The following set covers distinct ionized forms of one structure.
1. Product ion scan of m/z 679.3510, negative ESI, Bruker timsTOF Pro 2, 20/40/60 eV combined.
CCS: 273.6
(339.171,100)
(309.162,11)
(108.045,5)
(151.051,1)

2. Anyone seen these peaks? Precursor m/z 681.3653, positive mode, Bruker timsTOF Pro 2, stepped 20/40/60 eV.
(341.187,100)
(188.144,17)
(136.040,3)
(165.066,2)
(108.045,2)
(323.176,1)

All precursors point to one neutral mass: 340.1791 from 679.3510 as [2M-H]-, 340.1790 from 681.3653 as [2M+H]+.
- Composition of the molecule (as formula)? C20H24N2O3
- Assign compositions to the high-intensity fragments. from the [2M-H]- precursor, 339.171 C20H23N2O3-; 309.162 C19H21N2O2-; 108.045 C6H6NO-
- Proposed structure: Cc1cc(O)nc(C(=O)N2CCC(CO)(Cc3ccccc3)CC2)c1
